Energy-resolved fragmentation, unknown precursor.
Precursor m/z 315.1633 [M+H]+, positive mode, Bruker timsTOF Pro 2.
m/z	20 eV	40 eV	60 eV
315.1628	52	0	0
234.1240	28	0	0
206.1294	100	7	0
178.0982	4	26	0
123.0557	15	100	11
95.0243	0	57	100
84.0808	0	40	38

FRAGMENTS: 234.1240 C12H16N3O2+; 123.0557 C6H7N2O+; 95.0243 C4H3N2O+; 84.0808 C5H10N+
FORMULA: C14H20F2N4O2
SMILES: CCn1nccc1C(=O)N1CCCCC1C(=O)NCC(F)F
NAME: (2S)-N-(2,2-difluoroethyl)-1-(1-ethyl-1H-pyrazole-5-carbonyl)piperidine-2-carboxamide
